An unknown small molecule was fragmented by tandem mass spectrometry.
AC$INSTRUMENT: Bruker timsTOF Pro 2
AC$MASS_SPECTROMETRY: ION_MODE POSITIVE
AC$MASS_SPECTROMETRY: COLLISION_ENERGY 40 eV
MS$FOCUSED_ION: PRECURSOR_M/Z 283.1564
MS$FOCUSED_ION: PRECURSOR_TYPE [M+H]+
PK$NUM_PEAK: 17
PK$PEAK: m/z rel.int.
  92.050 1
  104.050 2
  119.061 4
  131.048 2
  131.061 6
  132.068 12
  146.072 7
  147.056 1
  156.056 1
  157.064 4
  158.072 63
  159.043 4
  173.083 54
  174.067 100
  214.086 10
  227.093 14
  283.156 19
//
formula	C16H18N4O
smiles	c1(-c2noc(CCCC3CC3)n2)cc(C)c2[nH]cnc2c1
